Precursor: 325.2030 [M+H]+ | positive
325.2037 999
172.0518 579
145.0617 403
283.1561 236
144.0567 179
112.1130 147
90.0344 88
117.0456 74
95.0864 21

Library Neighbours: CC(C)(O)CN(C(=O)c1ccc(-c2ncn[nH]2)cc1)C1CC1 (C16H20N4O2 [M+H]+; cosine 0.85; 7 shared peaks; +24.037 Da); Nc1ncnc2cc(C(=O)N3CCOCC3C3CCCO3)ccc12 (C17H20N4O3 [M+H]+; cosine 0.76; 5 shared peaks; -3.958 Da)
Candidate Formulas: C11H26ClFN8 (+1.3 ppm), C19H24N4O (+2.2 ppm), C16H30F2O2S (+7.0 ppm), C16H34ClO2P (-8.5 ppm), C12H29N4O4P (+9.5 ppm); 24 CHNOPSFCl formulas within 10 ppm
Formula: C19H24N4O
Fragments: 283.1561 C16H19N4O+; 172.0518 C9H6N3O+; 144.0567 C8H6N3+
Groups: amide; benzene ring; piperidine
Smiles: C=CCC1N(C(=O)c2cccc(-n3cncn3)c2)CCCC1(C)C
Name: 3,3-dimethyl-2-(prop-2-en-1-yl)-1-[3-(1H-1,2,4-triazol-1-yl)benzoyl]piperidine
Instrument: Bruker timsTOF Pro 2
Collision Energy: stepped 20/40/60 eV
Ccs: 179.6
